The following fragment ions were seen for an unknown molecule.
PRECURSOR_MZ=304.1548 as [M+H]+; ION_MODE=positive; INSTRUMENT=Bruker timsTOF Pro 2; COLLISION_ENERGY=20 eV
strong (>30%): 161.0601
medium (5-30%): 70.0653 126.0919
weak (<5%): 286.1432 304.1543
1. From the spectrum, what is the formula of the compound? C17H21NO4
2. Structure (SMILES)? CC(CN(C(=O)c1ccc2c(c1)CCOC2)C1CC1)C(=O)O
3. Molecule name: 3-[N-cyclopropyl-1-(3,4-dihydro-1H-2-benzopyran-6-yl)formamido]-2-methylpropanoic acid
